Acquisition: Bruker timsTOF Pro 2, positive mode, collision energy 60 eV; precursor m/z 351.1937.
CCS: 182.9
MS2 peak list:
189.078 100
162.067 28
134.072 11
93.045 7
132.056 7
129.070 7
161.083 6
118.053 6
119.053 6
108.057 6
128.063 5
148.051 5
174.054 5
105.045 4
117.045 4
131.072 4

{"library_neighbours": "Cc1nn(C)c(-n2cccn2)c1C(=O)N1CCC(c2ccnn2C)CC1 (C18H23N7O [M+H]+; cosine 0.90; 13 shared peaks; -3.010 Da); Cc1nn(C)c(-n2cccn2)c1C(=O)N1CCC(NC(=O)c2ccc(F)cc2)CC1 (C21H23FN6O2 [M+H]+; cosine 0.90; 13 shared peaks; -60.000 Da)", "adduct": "[M+H]+", "candidate_formulas": "C16H23FN6O2 (-0.7 ppm), C19H22N6O (+2.6 ppm), C18H27ClN4O (-2.6 ppm), C16H28F2N2O2S (+7.0 ppm), C21H31ClS (+8.3 ppm); 40 CHNOPSFCl formulas within 10 ppm", "formula": "C19H22N6O", "fragments": "189.078 C9H9N4O+, 162.067 C8H8N3O+, 134.072 C7H8N3+, 132.056 C7H6N3+, 93.045 C5H5N2+", "rdbe": "12", "groups": "amide, secondary amine, benzene ring, pyrazole", "smiles": "Cc1nn(C)c(-n2cccn2)c1C(=O)NCC1NCCc2ccccc21"}
